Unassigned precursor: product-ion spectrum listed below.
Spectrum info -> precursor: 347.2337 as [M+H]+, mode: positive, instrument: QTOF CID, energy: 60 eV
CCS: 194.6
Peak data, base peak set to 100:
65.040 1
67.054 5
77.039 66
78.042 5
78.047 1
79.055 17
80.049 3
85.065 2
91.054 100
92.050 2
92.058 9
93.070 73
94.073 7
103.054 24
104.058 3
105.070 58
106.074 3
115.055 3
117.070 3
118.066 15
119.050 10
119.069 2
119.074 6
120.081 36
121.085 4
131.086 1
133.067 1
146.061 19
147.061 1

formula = C20H30N2O3
smiles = C1(OCc2ccc(CNC(=O)NC(C)C3CCC3)cc2)CCOCC1
name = 3-(1-cyclobutylethyl)-1-({4-[(oxan-4-yloxy)methyl]phenyl}methyl)urea
